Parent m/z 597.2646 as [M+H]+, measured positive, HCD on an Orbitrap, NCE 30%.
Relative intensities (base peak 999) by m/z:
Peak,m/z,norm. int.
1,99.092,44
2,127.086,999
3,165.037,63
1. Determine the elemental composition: C33H36N6O3S
2. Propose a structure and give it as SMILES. Cc1c(NC(=O)c2cc3c(s2)CCCC3)cccc1-c1cn(C)c(=O)c(Nc2ccc(C3C(=O)N(C)CCN3C)cc2)n1
